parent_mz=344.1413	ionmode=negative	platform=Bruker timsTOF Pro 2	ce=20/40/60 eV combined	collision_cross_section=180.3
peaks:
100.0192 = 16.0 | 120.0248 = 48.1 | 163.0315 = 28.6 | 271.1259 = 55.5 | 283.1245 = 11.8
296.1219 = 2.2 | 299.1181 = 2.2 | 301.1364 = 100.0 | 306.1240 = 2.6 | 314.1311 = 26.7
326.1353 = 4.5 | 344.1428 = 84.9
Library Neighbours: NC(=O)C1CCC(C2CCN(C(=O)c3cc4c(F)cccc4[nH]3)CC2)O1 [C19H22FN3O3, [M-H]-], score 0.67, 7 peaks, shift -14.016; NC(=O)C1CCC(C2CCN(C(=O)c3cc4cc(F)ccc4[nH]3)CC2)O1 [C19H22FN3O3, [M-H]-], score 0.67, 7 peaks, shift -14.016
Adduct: [M-H]-
Neutral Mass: 345.1489
Candidate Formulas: C16H22F3N3S (-0.2 ppm), C18H20FN3O3 (-0.8 ppm), C13H29ClNO5P (+4.0 ppm), C18H23N3O2S (-7.3 ppm), C13H26F3N3S2 (-10.0 ppm); 60 CHNOPSFCl formulas within 10 ppm
Formula: C18H20FN3O3
Fragments: 314.1311 C17H17FN3O2-; 301.1364 C17H18FN2O2-; 283.1245 C17H16FN2O-; 271.1259 C16H16FN2O-; 163.0315 C8H4FN2O-; 120.0248 C7H3FN-; 100.0192 C7H2N-
Smiles: N#Cc1cc(C(=O)N2CCC(C3OCCC3C(N)=O)CC2)ccc1F
